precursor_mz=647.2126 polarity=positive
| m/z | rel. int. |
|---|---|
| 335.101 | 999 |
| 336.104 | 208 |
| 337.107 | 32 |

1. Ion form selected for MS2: [2M+Na]+
2. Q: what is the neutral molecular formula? C17H16N2O4
3. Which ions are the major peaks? 335.101 C17H16N2NaO4+
4. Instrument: Bruker timsTOF Pro 2
5. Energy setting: 40 eV
6. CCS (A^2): 255.5
